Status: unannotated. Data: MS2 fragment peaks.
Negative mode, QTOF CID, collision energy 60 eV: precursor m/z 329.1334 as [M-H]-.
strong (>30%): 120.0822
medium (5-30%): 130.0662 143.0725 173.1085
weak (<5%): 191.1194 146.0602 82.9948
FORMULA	C18H22N2O2S
GROUPS	amide, benzene ring, thiophene
SMILES	Cc1cccc(C)c1NC(=O)CN(C)C(=O)CCc1cccs1
